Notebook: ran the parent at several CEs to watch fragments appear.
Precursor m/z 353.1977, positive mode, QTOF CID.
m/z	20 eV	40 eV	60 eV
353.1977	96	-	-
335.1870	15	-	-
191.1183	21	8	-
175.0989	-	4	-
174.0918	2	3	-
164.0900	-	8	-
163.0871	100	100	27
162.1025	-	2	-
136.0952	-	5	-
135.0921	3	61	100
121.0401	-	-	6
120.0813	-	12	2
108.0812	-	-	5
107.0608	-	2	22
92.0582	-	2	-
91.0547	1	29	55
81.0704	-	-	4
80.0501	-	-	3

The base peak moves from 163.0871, C9H11N2O+, at the lowest energy to 135.0921, C8H11N2+, at the highest.
{"adduct": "[M+H]+", "formula": "C20H24N4O2", "name": "N-(1-benzyl-2-oxopyrrolidin-3-yl)-2-(4,5,6,7-tetrahydro-1H-indazol-3-yl)acetamide", "smiles": "O=C(Cc1n[nH]c2c1CCCC2)NC1CCN(Cc2ccccc2)C1=O"}
